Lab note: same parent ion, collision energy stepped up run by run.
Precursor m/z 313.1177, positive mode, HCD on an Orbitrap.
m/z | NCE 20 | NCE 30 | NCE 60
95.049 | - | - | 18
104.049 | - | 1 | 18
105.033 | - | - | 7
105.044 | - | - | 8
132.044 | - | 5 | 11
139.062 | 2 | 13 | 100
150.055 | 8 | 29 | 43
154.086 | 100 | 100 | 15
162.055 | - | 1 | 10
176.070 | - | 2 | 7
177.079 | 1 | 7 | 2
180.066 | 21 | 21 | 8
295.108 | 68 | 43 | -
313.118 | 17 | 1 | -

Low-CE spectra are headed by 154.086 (C8H12NO2+); high-CE spectra are headed by 139.062 (C7H9NO2+).
- Which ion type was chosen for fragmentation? [M+H]+
- Peak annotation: 295.108 C17H15N2O3+; 180.066 C9H10NO3+; 154.086 C8H12NO2+; 150.055 C8H8NO2+; 139.062 C7H9NO2+; 132.044 C8H6NO+; 104.049 C7H6N+; 95.049 C6H7O+
- Empirical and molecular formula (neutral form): C17H16N2O4
- Structure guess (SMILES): N(C(=O)Cc1noc2ccccc12)c1cc(OC)ccc1OC
